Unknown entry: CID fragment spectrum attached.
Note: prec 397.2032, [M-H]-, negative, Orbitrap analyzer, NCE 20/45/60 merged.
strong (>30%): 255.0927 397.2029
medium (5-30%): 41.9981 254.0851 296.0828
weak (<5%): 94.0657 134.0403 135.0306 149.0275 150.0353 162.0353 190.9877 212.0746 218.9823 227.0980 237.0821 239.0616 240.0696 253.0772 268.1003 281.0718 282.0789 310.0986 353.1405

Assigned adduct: [M-H]-. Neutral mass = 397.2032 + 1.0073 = 398.2105 Da.
34 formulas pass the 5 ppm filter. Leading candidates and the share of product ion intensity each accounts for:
C17H30N6O3S +1.2 ppm, 85%
C15H35N4O4PS -3.0 ppm, 91%
C22H27FN4O2 -3.3 ppm, 98%
C16H35ClN4O3S -3.4 ppm, 94%
Formula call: C22H27FN4O2 | -3.3 ppm | RDBE 11
Fragment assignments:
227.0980 C14H12FN2-, loss of C8H14N2O2
212.0746 C13H9FN2-, loss of C9H17N2O2
94.0657 C6H8N-, loss of C16H18FN3O2
41.9981 CNO-, loss of C21H26FN3O; cyanate
Fragment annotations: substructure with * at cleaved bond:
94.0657 *c1[nH]c(C)c(*)c1C
Based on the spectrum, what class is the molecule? Organoheterocyclic compounds > Indoles and derivatives > Indolines
Which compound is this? Sunitinib, C22H27FN4O2, SMILES c1(C)[nH]c(C=C2C(=O)Nc3ccc(F)cc32)c(C)c1C(=O)NCCN(CC)CC.
